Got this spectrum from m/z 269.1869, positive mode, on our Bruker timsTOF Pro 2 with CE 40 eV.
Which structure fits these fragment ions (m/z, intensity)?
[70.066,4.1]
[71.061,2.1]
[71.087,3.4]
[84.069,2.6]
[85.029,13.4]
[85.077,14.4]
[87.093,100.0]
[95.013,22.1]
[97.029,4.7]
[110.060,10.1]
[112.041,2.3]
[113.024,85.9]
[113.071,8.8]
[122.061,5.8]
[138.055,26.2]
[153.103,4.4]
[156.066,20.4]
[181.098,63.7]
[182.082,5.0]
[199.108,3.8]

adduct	[M+H]+
formula	C14H24N2O3
groups	carboxylic acid, amide, tertiary amine, piperazine
smiles	CCC(C)(C)N1CCN(C(=O)C2CC2C(=O)O)CC1
